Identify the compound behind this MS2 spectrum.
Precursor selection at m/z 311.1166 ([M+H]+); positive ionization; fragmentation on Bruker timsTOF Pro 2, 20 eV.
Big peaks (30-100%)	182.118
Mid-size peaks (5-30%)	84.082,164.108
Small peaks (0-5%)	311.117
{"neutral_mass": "310.1084", "precursor_ion": "C15H20ClN2O3+", "fragments": "182.118 C10H16NO2+; 164.108 C10H14NO+; 84.082 C5H10N+", "diagnostic_ions": "84.082 = tetrahydropyridinium (piperidine type)", "formula": "C15H19ClN2O3", "rdbe": "7", "groups": "amide; alcohol; pyridine; piperidine; aryl chloride", "smiles": "O=C(N1CCCC(Oc2ccc(Cl)cn2)C1)C1(O)CCC1"}
